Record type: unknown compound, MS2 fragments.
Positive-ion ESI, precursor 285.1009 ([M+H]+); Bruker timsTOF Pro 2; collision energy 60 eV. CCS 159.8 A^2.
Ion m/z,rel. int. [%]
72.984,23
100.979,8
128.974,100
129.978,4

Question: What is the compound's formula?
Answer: C13H17ClN2O3
Question: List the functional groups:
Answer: amide, piperidine, furan, aryl chloride
Question: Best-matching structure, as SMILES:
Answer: NC(=O)CCC1CCCN(C(=O)c2ccc(Cl)o2)C1
Question: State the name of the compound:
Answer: 3-[1-(5-chlorofuran-2-carbonyl)piperidin-3-yl]propanamide
